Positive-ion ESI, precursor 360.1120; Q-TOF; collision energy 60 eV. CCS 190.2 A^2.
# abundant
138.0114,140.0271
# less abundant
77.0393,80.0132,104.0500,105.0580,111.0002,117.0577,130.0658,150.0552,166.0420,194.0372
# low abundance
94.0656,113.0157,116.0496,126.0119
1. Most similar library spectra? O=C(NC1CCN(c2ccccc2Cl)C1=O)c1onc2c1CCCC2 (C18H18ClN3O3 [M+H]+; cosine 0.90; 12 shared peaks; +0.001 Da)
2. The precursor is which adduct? [M+H]+
3. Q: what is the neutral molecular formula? C18H18ClN3O3
4. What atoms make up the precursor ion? C18H19ClN3O3+
5. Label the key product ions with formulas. 166.0420 C9H9ClN+, 140.0271 C7H7ClN+, 138.0114 C7H5ClN+, 130.0658 C9H8N+, 117.0577 C8H7N+, 111.0002 C6H4Cl+, 105.0580 C7H7N+, 80.0132 C4H2NO+
6. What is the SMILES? O=C(NC1CCN(c2ccc(Cl)cc2)C1=O)c1onc2c1CCCC2
7. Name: N-[1-(4-chlorophenyl)-2-oxopyrrolidin-3-yl]-4,5,6,7-tetrahydro-2,1-benzoxazole-3-carboxamide
